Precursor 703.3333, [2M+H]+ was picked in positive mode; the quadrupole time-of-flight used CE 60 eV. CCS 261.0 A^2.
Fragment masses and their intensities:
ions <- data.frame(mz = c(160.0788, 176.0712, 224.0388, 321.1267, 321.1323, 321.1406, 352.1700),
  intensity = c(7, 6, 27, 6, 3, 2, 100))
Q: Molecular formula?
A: C17H25N3O3S
Q: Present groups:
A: lactam; secondary amine; sulfonamide; benzene ring; piperidine
Q: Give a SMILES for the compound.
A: CNCC1CCCN(S(=O)(=O)c2ccc(N3CCCC3=O)cc2)C1
Q: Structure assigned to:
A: 1-[4-({3-[(methylamino)methyl]piperidin-1-yl}sulfonyl)phenyl]pyrrolidin-2-one
